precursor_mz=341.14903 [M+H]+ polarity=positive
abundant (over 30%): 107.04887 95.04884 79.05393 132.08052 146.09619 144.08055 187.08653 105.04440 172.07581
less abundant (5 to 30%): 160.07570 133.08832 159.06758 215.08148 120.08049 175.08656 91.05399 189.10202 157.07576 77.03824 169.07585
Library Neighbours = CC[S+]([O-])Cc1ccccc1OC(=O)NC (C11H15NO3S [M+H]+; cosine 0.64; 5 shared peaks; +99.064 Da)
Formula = C19H20N2O4
Smiles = COC(=O)N1CCc2ccc(NC(=O)COc3ccccc3)cc2C1
Instrument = Orbitrap ID-X
Collision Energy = NCE 60%
